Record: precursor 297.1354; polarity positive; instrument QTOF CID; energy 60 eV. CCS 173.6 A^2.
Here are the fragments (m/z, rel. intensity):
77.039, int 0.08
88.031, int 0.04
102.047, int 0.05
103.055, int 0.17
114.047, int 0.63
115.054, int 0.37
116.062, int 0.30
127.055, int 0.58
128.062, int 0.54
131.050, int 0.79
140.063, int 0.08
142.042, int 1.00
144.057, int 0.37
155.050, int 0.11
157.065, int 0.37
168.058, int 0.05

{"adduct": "[M+H]+", "neutral_mass": "296.1273", "precursor_ion": "C16H17N4O2+", "fragments": "157.065 C11H9O+; 131.050 C9H7O+; 128.062 C10H8+; 127.055 C10H7+; 114.047 C9H6+", "diagnostic_ions": "77.039 = phenyl", "formula": "C16H16N4O2", "rdbe": "11", "groups": "methoxy; benzene ring", "name": "1-cyclopropyl-5-{[(7-methoxynaphthalen-2-yl)oxy]methyl}-1H-1,2,3,4-tetrazole", "smiles": "C(Oc1ccc2ccc(OC)cc2c1)c1nnnn1C1CC1"}
